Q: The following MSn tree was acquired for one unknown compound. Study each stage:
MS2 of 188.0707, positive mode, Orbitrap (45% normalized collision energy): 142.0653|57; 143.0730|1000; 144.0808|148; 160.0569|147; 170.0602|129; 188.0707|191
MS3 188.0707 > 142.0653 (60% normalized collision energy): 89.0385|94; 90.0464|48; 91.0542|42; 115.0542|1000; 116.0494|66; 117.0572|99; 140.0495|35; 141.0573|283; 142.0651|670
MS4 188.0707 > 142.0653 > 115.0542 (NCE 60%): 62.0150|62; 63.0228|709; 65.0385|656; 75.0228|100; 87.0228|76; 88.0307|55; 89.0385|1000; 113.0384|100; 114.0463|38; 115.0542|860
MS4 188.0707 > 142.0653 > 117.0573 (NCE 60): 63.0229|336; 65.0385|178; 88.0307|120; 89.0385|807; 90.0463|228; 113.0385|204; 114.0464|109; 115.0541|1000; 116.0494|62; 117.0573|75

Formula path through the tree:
C11H10NO2+ -(CH2O2)-> C10H8N+ -(CHN)-> C9H7+
C11H10NO2+ -(CH2O2)-> C10H8N+ -(C2H)-> C8H7N+
- Which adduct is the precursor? [M+H]+
- MolecularFormula: C11H9NO2
- Compound: 2-(isoquinolin-6-yl)acetic acid
- Structure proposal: O=C(O)Cc1ccc2cnccc2c1
